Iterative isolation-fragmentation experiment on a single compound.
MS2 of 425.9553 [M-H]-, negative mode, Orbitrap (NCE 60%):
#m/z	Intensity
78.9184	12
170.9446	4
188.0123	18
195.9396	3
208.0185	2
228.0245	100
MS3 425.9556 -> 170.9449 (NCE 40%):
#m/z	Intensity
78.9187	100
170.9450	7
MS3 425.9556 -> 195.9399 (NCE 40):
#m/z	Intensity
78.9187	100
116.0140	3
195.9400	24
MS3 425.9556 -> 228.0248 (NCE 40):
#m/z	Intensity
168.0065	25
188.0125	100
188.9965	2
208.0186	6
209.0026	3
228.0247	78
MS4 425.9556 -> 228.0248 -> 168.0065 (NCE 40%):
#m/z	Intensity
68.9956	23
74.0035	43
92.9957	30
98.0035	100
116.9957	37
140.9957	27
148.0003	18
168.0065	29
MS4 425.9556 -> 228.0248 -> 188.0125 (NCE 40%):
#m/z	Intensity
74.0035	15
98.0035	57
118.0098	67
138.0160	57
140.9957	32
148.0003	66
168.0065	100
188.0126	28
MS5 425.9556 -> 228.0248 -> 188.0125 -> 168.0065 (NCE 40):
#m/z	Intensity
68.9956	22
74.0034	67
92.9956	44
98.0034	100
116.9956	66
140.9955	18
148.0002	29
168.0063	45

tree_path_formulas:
C15H7BrF6NO2- -(C9H3F6NO)-> C6H4BrO-
C15H7BrF6NO2- -(C8H4F6O)-> C7H3BrNO-
C15H7BrF6NO2- -(C7H3BrO2)-> C8H4F6N- -(F3H3)-> C8HF3N-
C15H7BrF6NO2- -(C7H3BrO2)-> C8H4F6N- -(F2H2)-> C8H2F4N- -(FH)-> C8HF3N-
What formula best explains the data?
C15H8BrF6NO2
Q: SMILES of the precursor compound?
O=C(Nc1cc(C(F)(F)F)ccc1C(F)(F)F)c1cc(Br)ccc1O
